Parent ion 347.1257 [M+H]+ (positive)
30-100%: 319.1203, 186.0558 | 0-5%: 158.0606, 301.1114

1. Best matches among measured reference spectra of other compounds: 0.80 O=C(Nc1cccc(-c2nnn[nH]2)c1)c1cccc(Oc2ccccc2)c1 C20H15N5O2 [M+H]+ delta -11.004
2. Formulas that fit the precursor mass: C15H20F6S (-1.6 ppm), C18H14N6O2 (+1.7 ppm), C15H18ClF3N4 (+3.5 ppm), C23H14N4 (-9.9 ppm); 89 CHNOPSFCl formulas within 10 ppm
3. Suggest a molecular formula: C18H14N6O2
4. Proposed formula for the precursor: C18H15N6O2+
5. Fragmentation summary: 186.0558 C11H8NO2+; 158.0606 C10H8NO+
6. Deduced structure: Cc1nc(-c2ccco2)ccc1C(=O)Nc1cccc(-n2cnnn2)c1
7. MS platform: Bruker timsTOF Pro 2
8. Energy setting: 20 eV
9. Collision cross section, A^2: 176.4
